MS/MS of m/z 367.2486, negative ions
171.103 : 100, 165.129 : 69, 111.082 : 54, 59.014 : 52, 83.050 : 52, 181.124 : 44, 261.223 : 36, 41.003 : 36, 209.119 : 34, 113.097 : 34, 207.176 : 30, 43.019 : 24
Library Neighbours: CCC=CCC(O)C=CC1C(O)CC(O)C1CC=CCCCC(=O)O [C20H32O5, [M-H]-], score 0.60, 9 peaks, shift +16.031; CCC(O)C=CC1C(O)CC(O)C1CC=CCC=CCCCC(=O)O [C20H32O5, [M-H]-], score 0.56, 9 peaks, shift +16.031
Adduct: [M-H]-
Formula: C21H36O5
Fragments: 171.103 C9H15O3-, 165.129 C11H17O-, 111.082 C7H11O-, 83.050 C5H7O-, 59.014 C2H3O2-
Class: Lipids and lipid-like molecules > Fatty Acyls > Eicosanoids
Smiles: CCCCCC(C)(O)C=CC1C(O)CC(O)C1CC=CCCCC(=O)O
Name: Carboprost
Instrument: Orbitrap ID-X
Collision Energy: NCE 45
